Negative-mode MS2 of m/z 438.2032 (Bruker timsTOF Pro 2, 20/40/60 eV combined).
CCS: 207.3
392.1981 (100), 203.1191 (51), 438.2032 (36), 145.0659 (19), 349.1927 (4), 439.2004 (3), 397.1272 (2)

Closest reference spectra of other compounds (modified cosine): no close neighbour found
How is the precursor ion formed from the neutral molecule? [M+HCOO]-
So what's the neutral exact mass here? 393.2052
Possible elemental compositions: C23H27N3O3 (-0.6 ppm), C18H33ClFN3OS (+8.4 ppm), C24H25F2N3 (+8.5 ppm); 63 CHNOPSFCl formulas within 10 ppm
Formula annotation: C23H27N3O3
Hydrogen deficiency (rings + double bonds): 12
Substructures: amide; urea; benzene ring; piperidine
Structure, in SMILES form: NC(=O)C1(c2ccccc2)CCN(C(=O)NCC2CCOc3ccccc32)CC1
